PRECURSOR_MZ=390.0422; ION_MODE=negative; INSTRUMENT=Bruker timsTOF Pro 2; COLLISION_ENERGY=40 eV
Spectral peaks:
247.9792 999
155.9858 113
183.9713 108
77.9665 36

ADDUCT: [M-H]-
NEUTRAL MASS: 391.0493
PRECURSOR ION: C15H17ClNO7S-
FRAGMENTS: 247.9792 C8H7ClNO4S-; 183.9713 C6H2NO4S-; 77.9665 NO2S-
FORMULA: C15H18ClNO7S
RDBE: 7
GROUPS: carboxylic acid, sulfonamide, benzene ring, aryl chloride
SMILES: O=C(O)C1(CNS(=O)(=O)c2cc3c(cc2Cl)OCCO3)CCOCC1
